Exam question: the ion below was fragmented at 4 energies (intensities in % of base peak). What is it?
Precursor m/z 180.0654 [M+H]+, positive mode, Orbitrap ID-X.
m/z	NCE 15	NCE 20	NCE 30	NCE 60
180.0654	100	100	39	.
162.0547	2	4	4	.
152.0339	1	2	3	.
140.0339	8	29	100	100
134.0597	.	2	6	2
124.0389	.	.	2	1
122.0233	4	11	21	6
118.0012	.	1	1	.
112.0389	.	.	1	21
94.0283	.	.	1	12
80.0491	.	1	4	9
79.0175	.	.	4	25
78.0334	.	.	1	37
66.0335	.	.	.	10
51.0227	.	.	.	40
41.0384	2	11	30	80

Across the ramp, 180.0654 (C9H10NO3+) is the base peak at the low end and 140.0339 (C6H6NO3+) at the high end.
Formula	C9H9NO3
Smiles	O=C(O)c1ccc(=O)n(C2CC2)c1
